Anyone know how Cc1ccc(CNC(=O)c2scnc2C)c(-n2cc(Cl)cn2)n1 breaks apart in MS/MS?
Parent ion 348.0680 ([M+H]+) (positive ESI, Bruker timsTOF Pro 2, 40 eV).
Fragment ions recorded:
INTENSE (above 30% of base peak) at m/z 126.001 [C5H4NOS+], 170.072 [C10H8N3+], 171.079, 179.037, 206.048 [C10H9ClN3+].
MODERATE (5-30%) at m/z 132.068 [C8H8N2+], 143.061 [C9H7N2+], 145.075, 205.040.
FAINT (below 5%) at m/z 98.006 [C4H4NS+], 116.050, 194.049.
CCS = 180.6
